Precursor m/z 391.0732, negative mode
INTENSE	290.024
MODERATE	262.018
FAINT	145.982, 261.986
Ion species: [M-H]-. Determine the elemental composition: C16H14ClFN6O3. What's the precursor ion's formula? C16H13ClFN6O3-. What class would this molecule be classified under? Azoles / Tetrazoles. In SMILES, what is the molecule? NC(CC(=O)O)Cn1nnc(-c2ccc(Oc3ncc(Cl)cc3F)cc2)n1. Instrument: Orbitrap ID-X. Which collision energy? 20% (normalized).
